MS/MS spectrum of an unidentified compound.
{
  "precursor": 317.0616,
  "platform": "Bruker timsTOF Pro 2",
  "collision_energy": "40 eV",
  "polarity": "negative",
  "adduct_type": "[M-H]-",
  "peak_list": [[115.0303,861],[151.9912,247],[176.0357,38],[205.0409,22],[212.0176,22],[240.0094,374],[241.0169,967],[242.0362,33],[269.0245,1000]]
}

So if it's [M-H]-, the molecule itself is 317.0616 + 1.0073 = 318.0689 Da.
Candidate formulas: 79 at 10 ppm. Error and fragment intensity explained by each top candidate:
C10H9F3N6O3 +0.2 ppm, 100%
C15H12ClFN4O +1.6 ppm, 98%
C14H12FN4O2P +2.2 ppm, 100%
C13H11FN6OS -3.2 ppm, 100%
The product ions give C15H12ClFN4O and C10H9F3N6O3 the same support; formula: C15H12ClFN4O (+1.6 ppm, RDBE 11).
Working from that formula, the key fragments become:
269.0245 C13H6ClN4O-, loss of C2H5F
151.9912 C7H3ClNO-, loss of C8H8FN3
115.0303 C7H3N2-, loss of C8H8ClFN2O
Cleavage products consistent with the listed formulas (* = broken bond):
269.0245 *c1c(Cl)cccc1NC(=O)c1ccc2c(c1)nnn2*
151.9912 *C(=O)Nc1cccc(Cl)c1*
Confirmed: c1ccc(Cl)c(F)c1NC(=O)c1ccc2c(c1)nnn2CC (C15H12ClFN4O).
